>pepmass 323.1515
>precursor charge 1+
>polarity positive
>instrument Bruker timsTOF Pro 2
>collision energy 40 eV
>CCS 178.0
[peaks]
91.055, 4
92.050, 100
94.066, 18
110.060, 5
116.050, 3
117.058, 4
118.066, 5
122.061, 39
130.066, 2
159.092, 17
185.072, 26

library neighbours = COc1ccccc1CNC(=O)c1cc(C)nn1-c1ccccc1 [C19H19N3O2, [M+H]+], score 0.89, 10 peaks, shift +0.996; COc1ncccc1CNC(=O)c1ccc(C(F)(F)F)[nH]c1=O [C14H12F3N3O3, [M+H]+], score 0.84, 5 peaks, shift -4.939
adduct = [M+H]+
formula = C18H18N4O2
rdbe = 12
groups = amide, methoxy, benzene ring, pyridine, pyrazole
smiles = COc1ncccc1CNC(=O)c1cc(C)n(-c2ccccc2)n1
